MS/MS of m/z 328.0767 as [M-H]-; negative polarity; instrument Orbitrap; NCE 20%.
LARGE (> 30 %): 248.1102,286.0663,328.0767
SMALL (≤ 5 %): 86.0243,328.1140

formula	C15H20ClNO3S
fragments	286.0663 C13H17ClNO2S-, 248.1102 C14H18NOS-
smiles	CC(=O)N(CC(=O)O)CC1(c2ccc(Cl)s2)CCCCC1
